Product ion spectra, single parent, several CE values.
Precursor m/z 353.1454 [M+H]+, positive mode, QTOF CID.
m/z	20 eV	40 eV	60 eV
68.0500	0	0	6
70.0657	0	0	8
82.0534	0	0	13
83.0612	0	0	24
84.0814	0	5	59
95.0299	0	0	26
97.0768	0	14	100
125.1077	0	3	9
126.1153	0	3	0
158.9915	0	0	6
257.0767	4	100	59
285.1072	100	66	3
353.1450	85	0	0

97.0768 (C5H9N2+) becomes the base peak at high energy, while 285.1072 (C13H18FN2O2S+) holds that role at low energy.
FRAGMENTS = 285.1072 C13H18FN2O2S+; 257.0767 C11H14FN2O2S+; 97.0768 C5H9N2+; 95.0299 C6H4F+; 84.0814 C5H10N+; 83.0612 C4H7N2+; 82.0534 C4H6N2+
FORMULA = C16H21FN4O2S
SMILES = Fc1ccc(S(=O)(=O)N2CCN(CCCn3ccnc3)CC2)cc1
